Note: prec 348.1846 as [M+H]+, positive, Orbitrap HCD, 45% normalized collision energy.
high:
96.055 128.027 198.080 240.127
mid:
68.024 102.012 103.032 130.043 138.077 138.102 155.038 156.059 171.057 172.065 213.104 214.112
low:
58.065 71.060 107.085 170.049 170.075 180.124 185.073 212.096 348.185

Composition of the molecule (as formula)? C17H25N5OS. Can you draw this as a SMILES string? CCNc1nc(NC(C)C)nc(SCCOc2ccc(C)cc2)n1.
